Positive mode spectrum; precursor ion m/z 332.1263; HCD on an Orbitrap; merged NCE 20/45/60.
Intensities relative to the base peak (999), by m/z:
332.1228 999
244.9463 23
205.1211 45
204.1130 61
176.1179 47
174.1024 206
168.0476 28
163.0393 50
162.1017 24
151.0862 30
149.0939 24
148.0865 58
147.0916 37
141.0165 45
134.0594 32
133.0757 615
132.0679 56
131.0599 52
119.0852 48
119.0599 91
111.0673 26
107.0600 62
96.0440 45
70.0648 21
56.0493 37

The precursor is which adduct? [M+H]+. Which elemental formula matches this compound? C16H18ClN5O. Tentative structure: Cc1ccc(N2CC(N(C)C(=O)Nc3ccccc3Cl)C2)nn1.
